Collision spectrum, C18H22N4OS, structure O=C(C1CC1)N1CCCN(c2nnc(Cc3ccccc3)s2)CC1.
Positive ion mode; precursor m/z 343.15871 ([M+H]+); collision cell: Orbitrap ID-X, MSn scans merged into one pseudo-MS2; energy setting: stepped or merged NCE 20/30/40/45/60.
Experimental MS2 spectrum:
(343.15898; 41); (275.13279; 96); (258.10621; 3); (247.10140; 7); (232.09048; 100); (218.07479; 41); (204.05913; 17); (192.05910; 7); (175.03255; 8); (153.07096; 3); (145.07604; 9); (126.09126; 5); (116.04948; 3); (91.05420; 65); (84.08074; 4); (69.03342; 19); (65.03852; 4); (58.99498; 3); (58.06512; 6); (56.04947; 12)
